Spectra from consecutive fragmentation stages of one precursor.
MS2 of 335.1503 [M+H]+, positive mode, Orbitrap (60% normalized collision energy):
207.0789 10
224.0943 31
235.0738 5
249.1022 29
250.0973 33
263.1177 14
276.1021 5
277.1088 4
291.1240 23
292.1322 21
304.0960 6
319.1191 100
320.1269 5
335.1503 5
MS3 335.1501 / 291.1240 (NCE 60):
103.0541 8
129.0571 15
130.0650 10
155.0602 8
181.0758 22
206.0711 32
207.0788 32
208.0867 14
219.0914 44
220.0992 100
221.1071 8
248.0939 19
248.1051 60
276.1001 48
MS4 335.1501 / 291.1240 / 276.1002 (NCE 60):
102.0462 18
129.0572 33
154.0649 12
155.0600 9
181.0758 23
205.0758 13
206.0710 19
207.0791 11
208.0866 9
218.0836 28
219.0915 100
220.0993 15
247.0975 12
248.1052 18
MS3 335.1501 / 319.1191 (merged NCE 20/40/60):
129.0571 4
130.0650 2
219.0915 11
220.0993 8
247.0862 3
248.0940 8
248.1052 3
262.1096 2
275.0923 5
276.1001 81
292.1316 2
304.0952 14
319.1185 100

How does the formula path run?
C19H19N4O2+, minus C2H4O gives C17H15N4O+, minus CH3 gives C16H12N4O+
C19H19N4O2+, minus CH4 gives C18H15N4O2+
Question: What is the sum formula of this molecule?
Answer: C19H18N4O2
Question: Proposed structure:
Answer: COc1ccc(-c2nc3ccc(C4=NNC(=O)CC4C)cc3[nH]2)cc1
Question: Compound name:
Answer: pimobendan
